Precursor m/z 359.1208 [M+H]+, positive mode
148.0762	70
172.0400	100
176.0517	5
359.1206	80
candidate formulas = C13H21ClF6O2 (+0.3 ppm), C19H16F2N2O3 (+1.7 ppm), C10H18N10OS2 (+8.0 ppm); 102 CHNOPSFCl formulas within 10 ppm
formula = C19H16F2N2O3
precursor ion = C19H17F2N2O3+
groups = amide; benzene ring; pyridine
smiles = O=C(NCCc1ccccc1OC(F)F)c1c[nH]c(=O)c2ccccc12
instrument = Bruker timsTOF Pro 2
collision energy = 20 eV
ccs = 178.9
